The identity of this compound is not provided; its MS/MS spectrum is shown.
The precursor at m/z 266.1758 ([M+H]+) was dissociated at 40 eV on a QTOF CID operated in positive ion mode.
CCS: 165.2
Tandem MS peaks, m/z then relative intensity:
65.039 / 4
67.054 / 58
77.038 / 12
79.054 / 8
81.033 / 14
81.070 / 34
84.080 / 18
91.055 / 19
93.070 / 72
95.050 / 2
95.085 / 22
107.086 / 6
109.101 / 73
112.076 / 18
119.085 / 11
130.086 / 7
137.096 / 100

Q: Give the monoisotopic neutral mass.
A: 265.1678
Q: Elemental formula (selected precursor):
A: C15H24NO3+
Q: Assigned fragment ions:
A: 137.096 C9H13O+, 109.101 C8H13+, 93.070 C7H9+
Q: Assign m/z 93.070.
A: C7H9+
Q: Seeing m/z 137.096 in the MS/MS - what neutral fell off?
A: C6H11NO2
Q: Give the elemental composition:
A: C15H23NO3
Q: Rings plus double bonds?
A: 5
Q: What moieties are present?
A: carboxylic acid, amide, pyrrolidine
Q: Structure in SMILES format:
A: CC1CCC(=CC(=O)N2CCC(C)(C(=O)O)C2)CC1
Q: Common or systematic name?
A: 3-methyl-1-[2-(4-methylcyclohexylidene)acetyl]pyrrolidine-3-carboxylic acid
